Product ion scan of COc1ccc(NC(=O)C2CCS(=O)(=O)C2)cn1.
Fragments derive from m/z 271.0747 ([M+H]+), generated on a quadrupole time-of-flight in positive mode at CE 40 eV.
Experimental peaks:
110.0482;38,
125.0718;24,
126.0554;6,
147.0563;13,
151.0513;7,
164.0590;21,
179.0822;100
